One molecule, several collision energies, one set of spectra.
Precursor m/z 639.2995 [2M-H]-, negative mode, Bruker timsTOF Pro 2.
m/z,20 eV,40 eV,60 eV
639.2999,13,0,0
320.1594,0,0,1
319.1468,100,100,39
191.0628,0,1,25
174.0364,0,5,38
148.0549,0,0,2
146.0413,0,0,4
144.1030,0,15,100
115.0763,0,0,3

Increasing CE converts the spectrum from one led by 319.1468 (C17H20FN2O3-) to one led by 144.1030 (C7H14NO2-).
{"formula": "C17H21FN2O3", "smiles": "CCC(CC)(CNC(=O)Cc1c[nH]c2ccc(F)cc12)C(=O)O"}
